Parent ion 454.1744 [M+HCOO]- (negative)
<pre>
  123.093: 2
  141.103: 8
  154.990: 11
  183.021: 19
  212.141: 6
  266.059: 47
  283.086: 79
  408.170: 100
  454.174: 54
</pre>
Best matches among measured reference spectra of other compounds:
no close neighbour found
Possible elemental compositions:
C16H32ClF3NO3P (+0.4 ppm), C20H28ClN3O4 (-1.6 ppm), C14H25F6N5S (+6.6 ppm), C13H30F3N5O2S2 (-7.6 ppm); 109 CHNOPSFCl formulas within 10 ppm
Give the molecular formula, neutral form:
C20H28ClN3O4
Exercise: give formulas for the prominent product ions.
408.170 C20H27ClN3O4-; 283.086 C13H16ClN2O3-; 266.059 C13H13ClNO3-; 212.141 C10H18N3O2-; 154.990 C7H4ClO2-; 141.103 C7H13N2O-
Assigned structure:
O=C(CCNC(=O)NC1CCCCC1)NCCc1cc(Cl)c2c(c1)OCCO2
MS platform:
Bruker timsTOF Pro 2
Collision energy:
20/40/60 eV combined
CCS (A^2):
203.3
